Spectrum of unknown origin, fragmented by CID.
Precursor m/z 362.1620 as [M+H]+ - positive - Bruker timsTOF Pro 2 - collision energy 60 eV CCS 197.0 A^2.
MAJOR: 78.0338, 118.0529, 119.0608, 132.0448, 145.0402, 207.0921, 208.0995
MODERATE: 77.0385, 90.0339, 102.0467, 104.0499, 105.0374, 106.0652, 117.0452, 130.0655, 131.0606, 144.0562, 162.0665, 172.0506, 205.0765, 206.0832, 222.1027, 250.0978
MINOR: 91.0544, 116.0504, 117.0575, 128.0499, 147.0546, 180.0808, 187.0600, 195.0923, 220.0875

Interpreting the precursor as [M+H]+ gives M = 362.1620 - 1.0073, i.e. 361.1547 Da.
Against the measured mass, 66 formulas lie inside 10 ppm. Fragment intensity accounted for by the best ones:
C11H21FN9O2P +2.0 ppm, 92%
C20H19N5O2 +2.3 ppm, 94%
C12H23N7O4S +4.2 ppm, 92%
Result: C20H19N5O2 (+2.3 ppm, RDBE 14). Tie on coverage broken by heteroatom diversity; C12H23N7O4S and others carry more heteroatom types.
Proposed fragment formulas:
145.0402 C8H5N2O+, loss of C12H15N3O
132.0448 C8H6NO+, loss of C12H14N4O
119.0608 C7H7N2+, loss of C13H13N3O2
118.0529 C7H6N2+, loss of C13H14N3O2
77.0385 C6H5+, loss of C14H15N5O2; phenyl
Confirmed: CCCc1nc(C(NC(=O)c2cnc3ccccn23)c2ccccc2)no1 (C20H19N5O2).
